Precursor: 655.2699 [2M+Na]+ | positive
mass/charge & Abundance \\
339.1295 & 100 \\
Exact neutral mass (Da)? 316.1399
Elemental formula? C15H19F3N2O2
Which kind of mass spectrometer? Bruker timsTOF Pro 2
Energy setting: stepped 20/40/60 eV
Collision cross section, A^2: 238.6
